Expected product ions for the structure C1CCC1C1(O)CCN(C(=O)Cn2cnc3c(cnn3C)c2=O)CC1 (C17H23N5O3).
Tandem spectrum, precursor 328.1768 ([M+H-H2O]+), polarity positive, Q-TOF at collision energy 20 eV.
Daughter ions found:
30-100%: 191.0574 [C8H7N4O2+] | 5-30%: 163.0625 [C7H7N4O+] 138.1289 [C9H16N+] | 0-5%: 121.1036
CCS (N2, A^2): 184.3
